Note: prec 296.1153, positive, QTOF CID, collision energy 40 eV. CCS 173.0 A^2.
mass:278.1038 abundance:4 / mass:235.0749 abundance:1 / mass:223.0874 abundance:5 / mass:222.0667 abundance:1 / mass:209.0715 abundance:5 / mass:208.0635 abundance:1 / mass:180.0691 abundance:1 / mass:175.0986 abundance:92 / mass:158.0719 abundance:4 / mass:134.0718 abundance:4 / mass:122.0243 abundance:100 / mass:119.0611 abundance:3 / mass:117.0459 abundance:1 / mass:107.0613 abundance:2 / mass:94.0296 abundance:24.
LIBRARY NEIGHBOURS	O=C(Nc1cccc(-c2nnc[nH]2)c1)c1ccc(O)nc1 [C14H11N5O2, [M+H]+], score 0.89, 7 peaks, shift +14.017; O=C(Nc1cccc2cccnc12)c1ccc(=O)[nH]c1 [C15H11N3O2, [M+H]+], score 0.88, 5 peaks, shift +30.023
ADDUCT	[M+H]+
FORMULA	C15H13N5O2
FRAGMENTS	175.0986 C9H11N4+, 122.0243 C6H4NO2+, 94.0296 C5H4NO+
GROUPS	amide, benzene ring, pyridine
SMILES	Cc1nc(-c2cccc(NC(=O)c3cccnc3O)c2)n[nH]1
NAME	2-hydroxy-N-[3-(5-methyl-1H-1,2,4-triazol-3-yl)phenyl]pyridine-3-carboxamide
